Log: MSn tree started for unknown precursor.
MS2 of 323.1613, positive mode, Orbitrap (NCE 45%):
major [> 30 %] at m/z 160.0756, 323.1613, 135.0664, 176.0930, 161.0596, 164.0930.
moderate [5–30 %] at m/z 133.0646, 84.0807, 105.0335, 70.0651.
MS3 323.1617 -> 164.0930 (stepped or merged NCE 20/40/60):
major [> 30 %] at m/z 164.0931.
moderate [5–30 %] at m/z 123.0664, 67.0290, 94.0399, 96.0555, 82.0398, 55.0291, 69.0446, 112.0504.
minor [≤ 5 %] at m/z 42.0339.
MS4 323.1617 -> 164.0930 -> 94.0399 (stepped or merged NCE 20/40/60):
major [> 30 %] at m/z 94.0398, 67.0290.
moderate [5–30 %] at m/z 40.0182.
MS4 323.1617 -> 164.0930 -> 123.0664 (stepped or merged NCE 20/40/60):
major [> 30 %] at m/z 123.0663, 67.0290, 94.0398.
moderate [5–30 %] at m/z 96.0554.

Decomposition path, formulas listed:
C17H19N6O+ -(C10H9NO)-> C7H10N5+ -(C2H3N)-> C5H7N4+
Precursor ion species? [M+H]+. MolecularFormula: C17H18N6O. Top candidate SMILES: Cc1nnc2c(N3CC4CC(C3)c3cccc(=O)n3C4)nccn12.
